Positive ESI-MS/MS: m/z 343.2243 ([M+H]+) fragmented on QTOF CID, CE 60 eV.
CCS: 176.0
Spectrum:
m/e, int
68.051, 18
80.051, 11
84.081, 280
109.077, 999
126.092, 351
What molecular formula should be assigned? C18H26N6O
Proposed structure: C1CC1c1cn(CC2CCCN2C(=O)CCc2c(C)n[nH]c2C)nn1
